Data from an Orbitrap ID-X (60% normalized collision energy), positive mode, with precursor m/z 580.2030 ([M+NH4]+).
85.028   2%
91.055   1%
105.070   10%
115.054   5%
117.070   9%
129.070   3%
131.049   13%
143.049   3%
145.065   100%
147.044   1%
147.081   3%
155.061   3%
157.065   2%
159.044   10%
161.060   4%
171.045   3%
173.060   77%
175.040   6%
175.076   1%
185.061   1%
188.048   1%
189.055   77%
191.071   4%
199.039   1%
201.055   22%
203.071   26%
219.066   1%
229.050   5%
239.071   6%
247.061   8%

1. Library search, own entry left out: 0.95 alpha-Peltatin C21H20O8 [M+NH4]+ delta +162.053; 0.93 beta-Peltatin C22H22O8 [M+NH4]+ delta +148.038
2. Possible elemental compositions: C33H22N8S (+0.6 ppm), C27H30O13 (+0.9 ppm), C26H26ClF3N6O3 (-2.7 ppm), C21H23F5N8O5 (-3.5 ppm); 342 CHNOPSFCl formulas within 5 ppm
3. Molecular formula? C27H30O13
4. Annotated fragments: 203.071 C12H11O3+; 201.055 C12H9O3+; 189.055 C11H9O3+; 173.060 C11H9O2+; 145.065 C10H9O+
5. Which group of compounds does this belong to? Lignan glycosides
6. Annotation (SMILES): COc1cc(C2c3cc4c(c(OC5OC(CO)C(O)C(O)C5O)c3CC3COC(=O)C32)OCO4)cc(OC)c1O
7. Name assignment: alpha-peltatin-beta-D-glucoside
8. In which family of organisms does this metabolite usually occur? Berberidaceae
